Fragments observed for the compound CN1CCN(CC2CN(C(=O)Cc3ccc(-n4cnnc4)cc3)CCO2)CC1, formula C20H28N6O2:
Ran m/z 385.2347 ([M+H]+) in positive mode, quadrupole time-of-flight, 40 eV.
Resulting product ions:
medium (5-30%) | 200.1765, 186.0663, 139.1236, 385.2352, 100.0766, 113.1075, 131.0611, 343.2138, 98.0845, 97.0766, 158.0719
large (above 30% of base peak) | 358.2246
